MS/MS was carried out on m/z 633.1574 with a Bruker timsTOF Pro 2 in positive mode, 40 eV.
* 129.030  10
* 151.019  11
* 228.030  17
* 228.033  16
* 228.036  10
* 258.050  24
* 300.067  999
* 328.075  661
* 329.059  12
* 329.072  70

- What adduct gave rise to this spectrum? [2M+Na]+
- Formula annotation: C12H9F2N7O
- So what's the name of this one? 1-(2,6-difluorophenyl)-N-[(1H-1,2,3,4-tetrazol-5-yl)methyl]-1H-pyrazole-3-carboxamide
- Structural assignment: O=C(NCc1nnn[nH]1)c1ccn(-c2c(F)cccc2F)n1
